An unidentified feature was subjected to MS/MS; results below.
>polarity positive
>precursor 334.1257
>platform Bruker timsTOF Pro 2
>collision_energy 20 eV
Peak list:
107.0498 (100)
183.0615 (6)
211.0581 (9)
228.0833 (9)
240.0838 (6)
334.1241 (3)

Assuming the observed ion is [M+H]+, M is 334.1257 - 1.0073 = 333.1184 Da.
formula_candidates=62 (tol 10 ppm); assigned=C18H17F2NO3; error=+2.3 ppm; rdbe=10
Taking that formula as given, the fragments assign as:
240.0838 C12H12F2NO2+, loss of C6H6O
228.0833 C11H12F2NO2+, loss of C7H6O
211.0581 C11H9F2O2+, loss of C7H9NO
183.0615 C10H9F2O+, loss of C8H9NO2
Substructure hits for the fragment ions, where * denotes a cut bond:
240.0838 *CNC(=O)C1Cc2ccccc2OC1C(F)F
228.0833 *NC(=O)C1Cc2ccccc2OC1C(F)F
211.0581 *C(=O)C1Cc2ccccc2OC1C(F)F
183.0615 *C1Cc2ccccc2OC1C(F)F
With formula C18H17F2NO3, the structure that explains the spectrum is O=C(NCc1ccc(O)cc1)C1Cc2ccccc2OC1C(F)F.
Stereochemical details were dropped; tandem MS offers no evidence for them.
